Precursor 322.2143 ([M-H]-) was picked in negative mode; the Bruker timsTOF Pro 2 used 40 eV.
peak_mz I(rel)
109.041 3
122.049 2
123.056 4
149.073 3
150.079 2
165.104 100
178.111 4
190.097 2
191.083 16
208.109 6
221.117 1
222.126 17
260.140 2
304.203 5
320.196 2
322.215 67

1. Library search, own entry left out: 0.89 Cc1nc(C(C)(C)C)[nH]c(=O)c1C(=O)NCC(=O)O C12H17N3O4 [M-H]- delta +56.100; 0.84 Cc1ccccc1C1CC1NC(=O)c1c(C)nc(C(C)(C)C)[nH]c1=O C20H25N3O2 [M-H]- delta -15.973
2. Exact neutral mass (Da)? 323.2209
3. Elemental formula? C17H29N3O3
4. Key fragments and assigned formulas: 304.203 C17H26N3O2-; 222.126 C11H16N3O2-; 208.109 C10H14N3O2-; 191.083 C10H11N2O2-; 165.104 C9H13N2O-
5. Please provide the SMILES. CCC(CC)C(O)CNC(=O)c1c(C)nc(C(C)(C)C)[nH]c1=O
